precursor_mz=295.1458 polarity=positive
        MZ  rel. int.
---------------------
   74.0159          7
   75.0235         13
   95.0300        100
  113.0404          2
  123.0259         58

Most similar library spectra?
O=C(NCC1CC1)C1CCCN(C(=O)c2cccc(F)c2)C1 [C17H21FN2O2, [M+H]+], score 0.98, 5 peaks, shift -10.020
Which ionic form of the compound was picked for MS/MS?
[M+H]+
Neutral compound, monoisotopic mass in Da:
294.1380
Top-ranked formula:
C15H19FN2O3
Annotated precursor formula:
C15H20FN2O3+
Give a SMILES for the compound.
CC(C(=O)O)N1CCCN(C(=O)c2ccc(F)cc2)CC1
Compound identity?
2-[4-(4-fluorobenzoyl)-1,4-diazepan-1-yl]propanoic acid
MS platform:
Bruker timsTOF Pro 2
Which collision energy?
60 eV
Collision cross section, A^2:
164.7
